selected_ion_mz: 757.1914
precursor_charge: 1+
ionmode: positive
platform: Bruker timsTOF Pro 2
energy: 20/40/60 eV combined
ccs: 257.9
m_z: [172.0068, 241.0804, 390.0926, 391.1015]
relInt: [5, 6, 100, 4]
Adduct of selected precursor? [2M+Na]+. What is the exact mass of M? 367.1024. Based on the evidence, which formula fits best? C16H21N3O3S2. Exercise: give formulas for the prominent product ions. 172.0068 C6H6NO3S+. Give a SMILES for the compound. C1CC(c2nc3ccccc3s2)CCN1C(=O)NCCS(C)(=O)=O.
